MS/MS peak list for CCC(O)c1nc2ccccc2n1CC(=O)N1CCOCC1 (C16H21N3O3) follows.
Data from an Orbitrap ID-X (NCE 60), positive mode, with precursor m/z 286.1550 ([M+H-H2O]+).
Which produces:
- major: 100.075 [C5H10NO+]
- moderate: 56.049 [C3H6N+]	58.065 [C3H8N+]	70.065 [C4H8N+]	72.080 [C4H10N+]	86.060 [C4H8NO+]	157.076 [C10H9N2+]	171.092 [C11H11N2+]	199.087 [C12H11N2O+]	286.156 [C16H20N3O2+]
- minor: 156.068 [C10H8N2+]
